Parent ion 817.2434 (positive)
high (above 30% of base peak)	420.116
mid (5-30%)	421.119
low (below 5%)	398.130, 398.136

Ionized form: [2M+Na]+. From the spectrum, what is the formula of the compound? C20H19N3O6. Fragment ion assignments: 420.116 C20H19N3NaO6+. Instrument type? Bruker timsTOF Pro 2. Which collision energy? 40 eV. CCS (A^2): 278.5.
